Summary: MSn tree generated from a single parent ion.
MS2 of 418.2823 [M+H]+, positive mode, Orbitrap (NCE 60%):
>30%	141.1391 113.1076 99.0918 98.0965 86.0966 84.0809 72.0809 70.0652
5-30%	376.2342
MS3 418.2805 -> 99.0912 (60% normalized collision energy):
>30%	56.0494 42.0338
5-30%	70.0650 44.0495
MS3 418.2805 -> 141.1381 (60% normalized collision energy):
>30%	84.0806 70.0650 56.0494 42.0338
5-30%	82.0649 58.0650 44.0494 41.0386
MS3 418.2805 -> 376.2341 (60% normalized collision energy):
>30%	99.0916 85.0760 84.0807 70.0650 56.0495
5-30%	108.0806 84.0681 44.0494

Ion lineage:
C22H36N5O3+ -(C17H25N3O3)-> C5H11N2+
C22H36N5O3+ -(C14H19N3O3)-> C8H17N2+
C22H36N5O3+ -(C3H6)-> C19H30N5O3+
Formula	C22H35N5O3
Smiles	CC(C)N1CCN(CC#CCOC2CCN(c3cc(=O)n(C)c(=O)n3C)CC2)CC1
